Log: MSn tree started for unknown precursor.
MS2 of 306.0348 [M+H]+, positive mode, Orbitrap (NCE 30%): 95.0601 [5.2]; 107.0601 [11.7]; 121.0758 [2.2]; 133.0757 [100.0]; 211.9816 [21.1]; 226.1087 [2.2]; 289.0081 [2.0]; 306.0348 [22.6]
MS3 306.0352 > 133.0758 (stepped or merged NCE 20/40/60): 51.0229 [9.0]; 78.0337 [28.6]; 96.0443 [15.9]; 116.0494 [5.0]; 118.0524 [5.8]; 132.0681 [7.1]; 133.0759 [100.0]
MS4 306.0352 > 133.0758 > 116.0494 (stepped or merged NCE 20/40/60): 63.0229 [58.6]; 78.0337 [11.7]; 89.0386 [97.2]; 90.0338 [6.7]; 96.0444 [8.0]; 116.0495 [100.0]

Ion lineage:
C12H13BrN5+ -(C4H4BrN3)-> C8H9N2+ -(H3N)-> C8H6N+
formula: C12H12BrN5
smiles: Brc1cnc(NC2CN(c3ccccn3)C2)nc1
